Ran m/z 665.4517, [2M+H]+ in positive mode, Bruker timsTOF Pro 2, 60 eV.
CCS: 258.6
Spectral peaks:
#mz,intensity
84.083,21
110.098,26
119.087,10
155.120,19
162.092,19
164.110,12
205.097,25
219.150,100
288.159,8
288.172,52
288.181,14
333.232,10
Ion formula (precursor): C36H57N8O4+
Annotate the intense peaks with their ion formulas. 288.172 C16H22N3O2+; 219.150 C13H19N2O+; 110.098 C7H12N+
Elemental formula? C18H28N4O2
Unsaturation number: 7
Structural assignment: CN(C)C(=O)N1CCC(NC2CCCOC2c2ccncc2)CC1
